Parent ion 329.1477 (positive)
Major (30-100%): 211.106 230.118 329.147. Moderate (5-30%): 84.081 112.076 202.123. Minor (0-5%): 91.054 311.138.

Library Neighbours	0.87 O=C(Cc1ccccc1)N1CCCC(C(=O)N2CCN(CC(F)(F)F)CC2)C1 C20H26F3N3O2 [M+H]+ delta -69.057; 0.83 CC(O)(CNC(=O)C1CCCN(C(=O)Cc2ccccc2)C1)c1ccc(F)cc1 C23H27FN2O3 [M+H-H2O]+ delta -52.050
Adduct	[M+H]+
Formula	C16H19F3N2O2
Smiles	O=C(NCC(F)(F)F)C1CCCN(C(=O)Cc2ccccc2)C1
Instrument	Bruker timsTOF Pro 2
Collision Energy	20 eV
Ccs	167.2
